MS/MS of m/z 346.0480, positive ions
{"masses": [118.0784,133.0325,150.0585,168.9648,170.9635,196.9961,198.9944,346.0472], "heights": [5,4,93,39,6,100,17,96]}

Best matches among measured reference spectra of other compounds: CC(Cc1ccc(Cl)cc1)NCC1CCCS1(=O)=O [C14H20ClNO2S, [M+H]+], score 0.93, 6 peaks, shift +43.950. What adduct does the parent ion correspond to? [M+H]+. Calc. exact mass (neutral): 345.0398. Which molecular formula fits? C14H20BrNO2S. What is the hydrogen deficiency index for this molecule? 5. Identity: 2-({[1-(4-bromophenyl)propan-2-yl]amino}methyl)-1lambda6-thiolane-1,1-dione. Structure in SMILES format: CC(Cc1ccc(Br)cc1)NCC1CCCS1(=O)=O. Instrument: Bruker timsTOF Pro 2. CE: 20 eV. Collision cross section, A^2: 171.2.
